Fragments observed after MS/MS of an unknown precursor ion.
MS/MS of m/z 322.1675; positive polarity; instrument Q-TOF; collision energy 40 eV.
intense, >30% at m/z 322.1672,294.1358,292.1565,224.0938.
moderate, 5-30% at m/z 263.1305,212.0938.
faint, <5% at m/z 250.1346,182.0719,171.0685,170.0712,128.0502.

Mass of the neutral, [M+H]+ basis: 322.1675 - 1.0073 = 321.1602 Da
10 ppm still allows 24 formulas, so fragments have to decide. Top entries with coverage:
C18H19N5O +3.9 ppm, 99%
C10H20F5N5O +4.4 ppm, 97%
C14H24FNO6 +4.5 ppm, 91%
C10H23N7O3S +6.0 ppm, 52%
Parsimony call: C18H19N5O (+3.9 ppm, RDBE 12) beats C10H20F5N5O, which covers the fragments equally but needs more heteroatom kinds.
What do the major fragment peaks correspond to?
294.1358 C16H16N5O+, loss of ethylene (C2H4)
292.1565 C17H18N5+, loss of formaldehyde (CH2O)
263.1305 C16H15N4+, loss of C2H5NO
224.0938 C12H10N5+, loss of C6H10O
212.0938 C11H10N5+, loss of C7H10O
Fragment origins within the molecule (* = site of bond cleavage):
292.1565 *CC1(*)CCN(c2cc(-c3ccccc3)nc3ncnn23)CC1
212.0938 *N(*)c1cc(-c2ccccc2)nc2ncnn12
The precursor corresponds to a C18H19N5O species with structure c1ccc(-c2cc(N3CCC4(CCO4)CC3)n3ncnc3n2)cc1.
